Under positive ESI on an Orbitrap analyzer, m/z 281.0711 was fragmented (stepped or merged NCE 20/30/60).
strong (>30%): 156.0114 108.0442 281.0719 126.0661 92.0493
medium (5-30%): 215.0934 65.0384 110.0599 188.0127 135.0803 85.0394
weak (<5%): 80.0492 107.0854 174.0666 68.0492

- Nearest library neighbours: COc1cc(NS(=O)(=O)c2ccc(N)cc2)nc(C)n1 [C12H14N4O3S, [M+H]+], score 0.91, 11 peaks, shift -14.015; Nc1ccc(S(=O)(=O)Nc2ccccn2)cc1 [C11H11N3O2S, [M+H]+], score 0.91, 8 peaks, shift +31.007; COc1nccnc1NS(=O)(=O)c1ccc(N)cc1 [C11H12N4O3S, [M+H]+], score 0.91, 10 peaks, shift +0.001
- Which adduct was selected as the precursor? [M+H]+
- State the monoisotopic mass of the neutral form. 280.0630
- Candidate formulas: C19H8N2O (+0.6 ppm), C9H6F2N8O (+2.0 ppm), C11H12N4O3S (+2.9 ppm), C10H17ClN2O3S (-3.6 ppm); 21 CHNOPSFCl formulas within 5 ppm
- Formula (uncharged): C11H12N4O3S
- For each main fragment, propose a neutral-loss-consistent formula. 156.0114 C6H6NO2S+; 126.0661 C5H8N3O+; 92.0493 C6H6N+
- Which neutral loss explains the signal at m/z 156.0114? C5H7N3O
- SMILES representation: COc1cc(NS(=O)(=O)c2ccc(N)cc2)ncn1
- State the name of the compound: sulfamonomethoxine
